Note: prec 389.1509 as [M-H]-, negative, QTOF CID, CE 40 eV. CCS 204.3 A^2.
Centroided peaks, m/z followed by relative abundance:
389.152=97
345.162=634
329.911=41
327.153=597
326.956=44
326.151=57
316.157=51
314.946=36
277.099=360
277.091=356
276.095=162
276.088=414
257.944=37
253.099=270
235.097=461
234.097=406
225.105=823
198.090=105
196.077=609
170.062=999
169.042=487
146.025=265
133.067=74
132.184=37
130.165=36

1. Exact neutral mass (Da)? 390.1580
2. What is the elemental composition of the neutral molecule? C23H22N2O4
3. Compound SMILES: Cc1ccc(-c2cnc(-c3ccccc3C(=O)N3CCC(C(=O)O)CC3)o2)cc1
